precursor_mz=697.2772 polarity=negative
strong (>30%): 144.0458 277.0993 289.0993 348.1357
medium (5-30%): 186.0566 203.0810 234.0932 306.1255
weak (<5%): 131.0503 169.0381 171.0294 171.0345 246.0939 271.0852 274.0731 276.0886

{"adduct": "[2M-H]-", "neutral_mass": "349.1426", "formula": "C20H19N3O3", "fragments": "348.1357 C20H18N3O3-; 306.1255 C18H16N3O2-; 289.0993 C18H13N2O2-; 277.0993 C17H13N2O2-; 203.0810 C11H11N2O2-; 186.0566 C11H8NO2-; 144.0458 C9H6NO-", "smiles": "CC(=O)NCC(NC(=O)c1c[nH]c(=O)c2ccccc12)c1ccccc1", "instrument": "Bruker timsTOF Pro 2", "collision_energy": "60 eV", "ccs": "256.7"}
